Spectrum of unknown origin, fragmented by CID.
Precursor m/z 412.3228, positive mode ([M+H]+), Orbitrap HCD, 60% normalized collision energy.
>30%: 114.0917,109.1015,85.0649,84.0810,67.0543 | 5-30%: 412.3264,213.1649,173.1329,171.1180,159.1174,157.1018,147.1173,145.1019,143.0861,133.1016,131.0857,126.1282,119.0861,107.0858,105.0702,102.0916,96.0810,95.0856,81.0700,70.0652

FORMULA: C27H41NO2
SMILES: CC1=C2CC3C(CC=C4CC(O)CCC43C)C2CCC12OC1CC(C)CNC1C2C
NAME: Cyclopamine
REPORTED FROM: Veratrum dahuricum, Veratrum californicum, Veratrum grandiflorum
